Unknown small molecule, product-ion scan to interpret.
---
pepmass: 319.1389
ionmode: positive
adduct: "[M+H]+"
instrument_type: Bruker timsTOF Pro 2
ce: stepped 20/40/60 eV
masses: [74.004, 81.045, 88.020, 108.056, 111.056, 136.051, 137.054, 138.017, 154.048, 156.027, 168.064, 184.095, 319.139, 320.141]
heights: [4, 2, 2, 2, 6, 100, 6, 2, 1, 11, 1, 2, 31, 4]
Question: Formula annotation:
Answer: C13H17F3N4O2
Question: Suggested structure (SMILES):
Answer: FC(F)(F)C1CN(C(=O)Nc2ccnnc2C)CC(C)(C)O1
Question: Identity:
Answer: 2,2-dimethyl-N-(3-methylpyridazin-4-yl)-6-(trifluoromethyl)morpholine-4-carboxamide
